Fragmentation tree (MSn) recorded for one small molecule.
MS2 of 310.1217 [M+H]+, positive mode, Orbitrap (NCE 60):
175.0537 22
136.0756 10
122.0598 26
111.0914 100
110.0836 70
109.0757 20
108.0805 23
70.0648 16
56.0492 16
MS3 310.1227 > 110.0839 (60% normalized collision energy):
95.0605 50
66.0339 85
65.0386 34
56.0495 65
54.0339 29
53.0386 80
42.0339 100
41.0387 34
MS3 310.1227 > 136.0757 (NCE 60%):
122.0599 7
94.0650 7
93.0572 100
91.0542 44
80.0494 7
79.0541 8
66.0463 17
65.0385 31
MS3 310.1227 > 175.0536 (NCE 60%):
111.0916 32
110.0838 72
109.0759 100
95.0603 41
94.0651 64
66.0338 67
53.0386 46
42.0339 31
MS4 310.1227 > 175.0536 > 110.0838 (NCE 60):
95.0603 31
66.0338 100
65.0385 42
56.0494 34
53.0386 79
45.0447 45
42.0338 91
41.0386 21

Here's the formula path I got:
C14H20N3O3S+ -(C8H10NO3S)-> C6H10N2+
C14H20N3O3S+ -(C6H10N2O2S)-> C8H10NO+
C14H20N3O3S+ -(C8H9NO)-> C6H11N2O2S+ -(HO2S)-> C6H10N2+
{"formula": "C14H19N3O3S", "smiles": "CCc1ccc(O)c(NS(=O)(=O)c2c(C)nn(C)c2C)c1"}
